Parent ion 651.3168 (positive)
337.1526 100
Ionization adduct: [2M+Na]+. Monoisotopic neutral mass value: 314.1630. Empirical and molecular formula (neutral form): C18H22N2O3. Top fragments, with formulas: 337.1526 C18H22N2NaO3+. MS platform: Bruker timsTOF Pro 2. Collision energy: 20/40/60 eV combined. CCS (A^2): 267.9.
